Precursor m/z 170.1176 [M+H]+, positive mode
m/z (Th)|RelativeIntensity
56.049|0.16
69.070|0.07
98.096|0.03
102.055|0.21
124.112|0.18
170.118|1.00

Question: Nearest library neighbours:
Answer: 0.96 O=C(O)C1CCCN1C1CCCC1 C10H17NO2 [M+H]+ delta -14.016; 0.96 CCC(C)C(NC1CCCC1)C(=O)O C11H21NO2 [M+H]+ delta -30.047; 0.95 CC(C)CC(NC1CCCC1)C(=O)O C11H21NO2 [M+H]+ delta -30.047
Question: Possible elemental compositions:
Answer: C9H15NO2 (+0.3 ppm)
Question: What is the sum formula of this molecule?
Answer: C9H15NO2
Question: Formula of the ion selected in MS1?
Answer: C9H16NO2+
Question: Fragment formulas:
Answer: 124.112 C8H14N+; 102.055 C4H8NO2+; 98.096 C6H12N+; 69.070 C5H9+; 56.049 C3H6N+
Question: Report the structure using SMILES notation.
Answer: O=C(O)C1CCN1C1CCCC1
Question: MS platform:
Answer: Orbitrap ID-X
Question: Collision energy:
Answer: 20% (normalized)
